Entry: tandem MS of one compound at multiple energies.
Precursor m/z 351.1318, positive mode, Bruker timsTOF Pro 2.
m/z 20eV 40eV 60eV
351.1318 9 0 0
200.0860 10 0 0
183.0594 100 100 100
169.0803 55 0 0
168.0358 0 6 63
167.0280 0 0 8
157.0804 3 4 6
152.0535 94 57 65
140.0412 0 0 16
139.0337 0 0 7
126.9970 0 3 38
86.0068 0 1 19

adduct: [M+H]+
fragments: 200.0860 C8H14N3OS+; 183.0594 C8H11N2OS+; 169.0803 C8H13N2S+; 168.0358 C7H8N2OS+; 152.0535 C8H10NS+; 140.0412 C6H8N2S+; 126.9970 C4H3N2OS+; 86.0068 C3H4NS+
formula: C16H22N4OS2
name: 3-(5-tert-butyl-1,3-thiazol-2-yl)-1-[1-(1,3-thiazol-2-yl)cyclopentyl]urea
smiles: CC(C)(C)c1cnc(NC(=O)NC2(c3nccs3)CCCC2)s1
